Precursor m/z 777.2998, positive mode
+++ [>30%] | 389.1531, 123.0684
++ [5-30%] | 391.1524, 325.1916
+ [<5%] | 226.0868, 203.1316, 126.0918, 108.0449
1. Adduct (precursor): [2M+H]+
2. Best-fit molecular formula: C20H24N2O4S
3. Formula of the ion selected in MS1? C40H49N4O8S2+
4. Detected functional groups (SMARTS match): amide, methoxy, aniline nitrogen, sulfonamide, benzene ring
5. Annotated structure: COc1ccccc1NS(=O)(=O)c1ccc(C(=O)N2CCCCCC2)cc1
6. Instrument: Bruker timsTOF Pro 2
7. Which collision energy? stepped 20/40/60 eV
8. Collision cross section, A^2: 270.3
